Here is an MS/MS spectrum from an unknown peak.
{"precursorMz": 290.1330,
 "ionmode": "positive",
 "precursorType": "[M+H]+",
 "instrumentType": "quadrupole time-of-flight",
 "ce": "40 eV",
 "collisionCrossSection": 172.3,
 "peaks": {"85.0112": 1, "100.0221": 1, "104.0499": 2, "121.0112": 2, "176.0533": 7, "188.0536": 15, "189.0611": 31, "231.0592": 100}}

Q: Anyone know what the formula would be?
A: C15H19N3OS
Q: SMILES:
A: Cc1nc(-c2ccccc2)sc1CNC(=O)NC(C)C
